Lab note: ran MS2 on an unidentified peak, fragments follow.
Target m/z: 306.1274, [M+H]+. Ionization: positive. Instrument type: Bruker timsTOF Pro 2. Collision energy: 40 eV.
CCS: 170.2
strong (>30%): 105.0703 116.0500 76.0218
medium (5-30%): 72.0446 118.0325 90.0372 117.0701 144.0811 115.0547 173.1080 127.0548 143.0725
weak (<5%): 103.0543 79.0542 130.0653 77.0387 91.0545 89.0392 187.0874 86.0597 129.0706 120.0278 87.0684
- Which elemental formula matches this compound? C15H19N3O2S
- Assigned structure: CC(Cc1nnc(SCC(=O)N(C)C)o1)c1ccccc1
- Common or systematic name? N,N-dimethyl-2-{[5-(2-phenylpropyl)-1,3,4-oxadiazol-2-yl]sulfanyl}acetamide
